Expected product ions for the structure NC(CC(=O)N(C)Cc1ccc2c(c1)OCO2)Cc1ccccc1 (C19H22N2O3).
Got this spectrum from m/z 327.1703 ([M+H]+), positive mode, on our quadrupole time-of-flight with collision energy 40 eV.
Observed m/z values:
Minor [below 5%]	79.0542 [C6H7+] 105.0336 [C7H5O+]
Moderate [5-30%]	77.0384 [C6H5+] 120.0811 [C8H10N+]
Major [above 30% of base peak]	135.0444 [C8H7O2+]
Ion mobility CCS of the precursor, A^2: 184.5
